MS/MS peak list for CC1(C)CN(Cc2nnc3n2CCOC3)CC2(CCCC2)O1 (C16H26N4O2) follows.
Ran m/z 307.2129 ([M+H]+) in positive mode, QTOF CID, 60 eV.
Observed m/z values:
strong (>30%): 98.0971 [C6H12N+] 81.0708 [C6H9+] 182.1548 [C11H20NO+] 84.0817 [C5H10N+] 152.1445 [C10H18N+] 79.0552 [C6H7+] 72.0818 [C4H10N+]
medium (5-30%): 124.1123 [C8H14N+] 126.0674 [C5H8N3O+] 82.0660 [C5H8N+] 86.0975 [C5H12N+] 77.0402 [C6H5+] 110.0968 [C7H12N+] 82.0410 [C3H4N3+] 95.0862 [C7H11+] 67.0548 [C5H7+]
